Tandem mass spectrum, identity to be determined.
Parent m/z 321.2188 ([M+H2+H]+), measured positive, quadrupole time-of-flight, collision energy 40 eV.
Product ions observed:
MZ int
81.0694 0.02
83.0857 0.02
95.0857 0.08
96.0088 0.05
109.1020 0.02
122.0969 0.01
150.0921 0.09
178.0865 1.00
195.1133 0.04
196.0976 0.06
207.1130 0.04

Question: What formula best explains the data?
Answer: C18H26N2O3
Question: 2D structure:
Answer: O=C(c1coc(C2CCCCC2)n1)N1CCCC1C1CCCO1
